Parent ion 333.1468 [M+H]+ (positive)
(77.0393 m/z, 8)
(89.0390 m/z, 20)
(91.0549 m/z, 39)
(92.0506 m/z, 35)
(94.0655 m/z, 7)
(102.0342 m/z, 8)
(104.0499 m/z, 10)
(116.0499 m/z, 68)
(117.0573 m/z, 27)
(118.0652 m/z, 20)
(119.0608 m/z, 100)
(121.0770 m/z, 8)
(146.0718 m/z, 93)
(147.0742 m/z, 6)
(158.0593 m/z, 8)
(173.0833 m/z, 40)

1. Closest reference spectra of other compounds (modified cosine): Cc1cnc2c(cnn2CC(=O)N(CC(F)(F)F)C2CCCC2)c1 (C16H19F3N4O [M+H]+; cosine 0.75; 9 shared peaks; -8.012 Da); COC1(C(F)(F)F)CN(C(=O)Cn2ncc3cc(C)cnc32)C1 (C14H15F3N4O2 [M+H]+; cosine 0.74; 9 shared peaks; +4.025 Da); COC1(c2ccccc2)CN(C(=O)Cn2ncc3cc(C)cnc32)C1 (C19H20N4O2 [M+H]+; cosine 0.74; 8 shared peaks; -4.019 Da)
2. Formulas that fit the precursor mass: C18H16N6O (+2.9 ppm), C14H21FN2O6 (+3.5 ppm), C15H20N6OS (-7.2 ppm); 57 CHNOPSFCl formulas within 10 ppm
3. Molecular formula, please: C18H16N6O
4. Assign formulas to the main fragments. 173.0833 C9H9N4+, 119.0608 C7H7N2+, 118.0652 C8H8N+, 117.0573 C8H7N+, 116.0499 C8H6N+, 92.0506 C6H6N+, 91.0549 C7H7+, 89.0390 C7H5+
5. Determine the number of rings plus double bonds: 14
6. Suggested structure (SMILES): Cc1ccc(CNC(=O)Cc2ccc(C#N)cc2)c(-n2cncn2)n1
7. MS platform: Bruker timsTOF Pro 2
8. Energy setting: 60 eV
9. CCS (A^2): 182.0
